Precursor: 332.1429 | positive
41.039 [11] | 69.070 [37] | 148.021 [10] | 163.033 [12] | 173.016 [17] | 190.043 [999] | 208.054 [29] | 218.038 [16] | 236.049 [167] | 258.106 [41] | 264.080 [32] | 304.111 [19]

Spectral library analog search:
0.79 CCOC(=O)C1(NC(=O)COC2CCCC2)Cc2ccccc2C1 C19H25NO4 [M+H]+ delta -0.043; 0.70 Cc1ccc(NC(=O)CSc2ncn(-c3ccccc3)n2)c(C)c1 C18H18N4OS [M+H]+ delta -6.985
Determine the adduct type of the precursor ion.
[M+H]+
Best-fit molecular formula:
C17H21N3O2S
Sum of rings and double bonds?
9
Structural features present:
ester, thiophene, pyrimidine
Q: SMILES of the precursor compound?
CCOC(=O)C1CCc2sc3ncnc(NC4CCCC4)c3c21
Instrument:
Orbitrap ID-X
CE:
60% (normalized)
